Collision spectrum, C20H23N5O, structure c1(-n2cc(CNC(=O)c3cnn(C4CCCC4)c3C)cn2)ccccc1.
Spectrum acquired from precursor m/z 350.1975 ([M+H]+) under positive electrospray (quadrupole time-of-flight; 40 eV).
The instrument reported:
157.0768:100[C10H9N2+] 109.0399:23[C5H5N2O+] 145.0770:11[C9H9N2+] 130.0648:7[C9H8N+] 282.1350:5[C15H16N5O+] 128.0503:5[C9H6N+] 177.1036:5[C10H13N2O+] 142.0508:3
